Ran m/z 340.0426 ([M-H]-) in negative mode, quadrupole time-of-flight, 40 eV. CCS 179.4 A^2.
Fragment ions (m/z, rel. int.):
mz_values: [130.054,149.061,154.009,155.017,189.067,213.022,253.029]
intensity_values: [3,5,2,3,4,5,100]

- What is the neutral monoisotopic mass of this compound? 341.0504
- Candidate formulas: C13H15N3O4S2 (-1.5 ppm), C8H18F2NO7PS (-3.2 ppm), C14H11N7S2 (-5.5 ppm), C12H14ClF2NO6 (+6.2 ppm), C16H6F3N5O (-7.5 ppm); 102 CHNOPSFCl formulas within 10 ppm
- Provide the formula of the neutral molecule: C13H15N3O4S2
- What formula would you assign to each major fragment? 213.022 C9H9O4S-; 149.061 C9H9O2-
- Structure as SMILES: CCc1nnc(NS(=O)(=O)c2ccc(C)c(C(=O)OC)c2)s1
